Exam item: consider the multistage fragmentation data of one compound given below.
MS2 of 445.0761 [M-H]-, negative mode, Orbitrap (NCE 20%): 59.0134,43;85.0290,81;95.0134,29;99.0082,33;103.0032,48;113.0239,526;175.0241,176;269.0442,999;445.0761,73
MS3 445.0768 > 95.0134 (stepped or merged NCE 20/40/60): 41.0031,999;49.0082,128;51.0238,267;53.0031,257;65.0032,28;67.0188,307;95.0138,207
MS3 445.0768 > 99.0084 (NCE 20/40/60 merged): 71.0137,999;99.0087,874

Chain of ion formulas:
C21H17O11- -(C16H14O9)-> C5H3O2-
C21H17O11- -(C17H14O8)-> C4H3O3-
Q: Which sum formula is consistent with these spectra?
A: C21H18O11
Q: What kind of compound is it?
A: Flavonoid glycosides
Q: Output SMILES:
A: O=C(O)C1OC(Oc2cc(O)c3c(=O)cc(-c4ccc(O)cc4)oc3c2)C(O)C(O)C1O
Q: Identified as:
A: apigenin-7-O-glucuronide
